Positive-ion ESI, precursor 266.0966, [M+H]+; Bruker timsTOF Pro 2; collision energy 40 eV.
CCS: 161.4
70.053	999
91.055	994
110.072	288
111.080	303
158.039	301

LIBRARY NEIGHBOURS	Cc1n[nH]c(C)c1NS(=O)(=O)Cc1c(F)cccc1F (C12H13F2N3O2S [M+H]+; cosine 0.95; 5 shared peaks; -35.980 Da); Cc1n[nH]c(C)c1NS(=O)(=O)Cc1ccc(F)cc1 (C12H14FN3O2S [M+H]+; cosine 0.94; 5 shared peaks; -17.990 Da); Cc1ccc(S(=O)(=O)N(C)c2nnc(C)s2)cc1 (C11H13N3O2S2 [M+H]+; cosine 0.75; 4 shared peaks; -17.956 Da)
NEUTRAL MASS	265.0885
FORMULA	C12H15N3O2S
FRAGMENTS	158.039 C5H8N3OS+; 110.072 C5H8N3+; 91.055 C7H7+
SMILES	Cc1n[nH]c(C)c1NS(=O)(=O)Cc1ccccc1
